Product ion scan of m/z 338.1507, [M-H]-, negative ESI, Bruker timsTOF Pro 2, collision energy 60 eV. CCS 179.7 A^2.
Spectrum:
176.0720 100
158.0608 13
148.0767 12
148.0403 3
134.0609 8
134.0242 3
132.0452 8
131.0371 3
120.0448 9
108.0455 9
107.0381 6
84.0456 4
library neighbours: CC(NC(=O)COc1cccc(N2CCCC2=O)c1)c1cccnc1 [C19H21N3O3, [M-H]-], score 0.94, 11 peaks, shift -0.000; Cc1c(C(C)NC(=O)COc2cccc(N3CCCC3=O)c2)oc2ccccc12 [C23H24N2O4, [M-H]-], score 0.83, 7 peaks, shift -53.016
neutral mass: 339.1583
candidate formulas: C16H25ClF3NO (+0.9 ppm), C19H21N3O3 (-0.9 ppm), C10H23FN7O3P (-1.3 ppm); 45 CHNOPSFCl formulas within 10 ppm
formula: C19H21N3O3
fragments: 176.0720 C10H10NO2-, 158.0608 C10H8NO-, 148.0767 C9H10NO-, 120.0448 C7H6NO-, 108.0455 C6H6NO-
smiles: CC(NC(=O)COc1cccc(N2CCCC2=O)c1)c1ccncc1
